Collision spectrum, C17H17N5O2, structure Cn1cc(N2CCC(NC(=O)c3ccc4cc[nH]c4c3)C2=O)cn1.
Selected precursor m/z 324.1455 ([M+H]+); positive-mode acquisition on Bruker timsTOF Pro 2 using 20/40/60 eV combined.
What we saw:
89.039 (63), 116.050 (500, C8H6N+), 144.045 (999, C9H6NO+), 324.146 (20, C17H18N5O2+)
Ion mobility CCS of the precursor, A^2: 180.0
